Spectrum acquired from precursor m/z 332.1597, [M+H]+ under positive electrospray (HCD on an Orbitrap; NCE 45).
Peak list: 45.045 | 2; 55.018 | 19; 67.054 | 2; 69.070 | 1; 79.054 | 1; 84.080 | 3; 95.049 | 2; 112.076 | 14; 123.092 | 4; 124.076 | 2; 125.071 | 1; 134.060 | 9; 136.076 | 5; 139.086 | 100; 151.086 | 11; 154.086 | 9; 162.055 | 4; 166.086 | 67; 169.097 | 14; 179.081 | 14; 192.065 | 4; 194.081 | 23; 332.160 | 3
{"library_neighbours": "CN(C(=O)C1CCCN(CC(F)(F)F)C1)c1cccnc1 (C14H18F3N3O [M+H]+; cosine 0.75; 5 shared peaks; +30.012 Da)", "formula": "C17H21N3O4", "fragments": "194.081 C10H12NO3+; 179.081 C9H11N2O2+; 166.086 C9H12NO2+; 139.086 C7H11N2O+; 112.076 C6H10NO+", "smiles": "COc1cc(NC(=O)Cn2cnc(C(C)C)cc2=O)cc(OC)c1"}
